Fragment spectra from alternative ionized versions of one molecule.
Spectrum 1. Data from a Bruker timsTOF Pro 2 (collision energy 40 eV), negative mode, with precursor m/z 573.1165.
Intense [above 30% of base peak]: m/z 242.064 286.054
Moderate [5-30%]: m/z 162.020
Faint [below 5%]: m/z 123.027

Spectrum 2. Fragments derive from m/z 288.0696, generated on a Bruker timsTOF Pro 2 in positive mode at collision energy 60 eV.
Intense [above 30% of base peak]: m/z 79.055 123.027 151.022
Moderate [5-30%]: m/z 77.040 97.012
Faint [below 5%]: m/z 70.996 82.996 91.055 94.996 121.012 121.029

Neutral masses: 287.0619 from 573.1165 as [2M-H]-; 287.0623 from 288.0696 as [M+H]+.
FORMULA: C15H13NO3S
FRAGMENTS: from the [M+H]+ precursor, 151.022 C8H7OS+; 123.027 C7H7S+; 97.012 C5H5S+; 79.055 C6H7+; 77.040 C6H5+
SMILES: O=C(O)c1cccc(NC(=O)c2cc3c(s2)CCC3)c1
NAME: 3-{4H,5H,6H-cyclopenta[b]thiophene-2-amido}benzoic acid
